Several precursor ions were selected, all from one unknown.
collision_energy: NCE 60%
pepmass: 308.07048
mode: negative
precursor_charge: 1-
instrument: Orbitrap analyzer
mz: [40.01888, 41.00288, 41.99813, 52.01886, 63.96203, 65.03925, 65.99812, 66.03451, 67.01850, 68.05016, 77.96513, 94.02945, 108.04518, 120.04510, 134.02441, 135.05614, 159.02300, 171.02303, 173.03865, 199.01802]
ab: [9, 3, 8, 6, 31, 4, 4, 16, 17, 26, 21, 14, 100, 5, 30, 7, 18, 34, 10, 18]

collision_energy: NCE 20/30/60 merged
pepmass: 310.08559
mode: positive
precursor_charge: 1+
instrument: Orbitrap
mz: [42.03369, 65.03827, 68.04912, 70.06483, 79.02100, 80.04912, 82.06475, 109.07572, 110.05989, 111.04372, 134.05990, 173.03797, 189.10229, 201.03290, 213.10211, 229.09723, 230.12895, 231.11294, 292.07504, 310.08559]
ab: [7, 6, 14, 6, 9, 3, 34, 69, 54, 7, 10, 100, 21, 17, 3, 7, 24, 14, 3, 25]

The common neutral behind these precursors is 309.0778 from 308.07048 as [M-H]-; 309.0783 from 310.08559 as [M+H]+.
- Which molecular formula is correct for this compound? C13H15N3O4S
- Interpreted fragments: from the [M-H]- precursor, 171.02303 C6H7N2O2S-; 134.02441 C7H4NO2-; 108.04518 C6H6NO-; 68.05016 C4H6N-; 63.96203 O2S-
- Inferred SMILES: CC1=NS(=O)(=O)NC(C)=C1CC(=O)Nc1cccc(O)c1
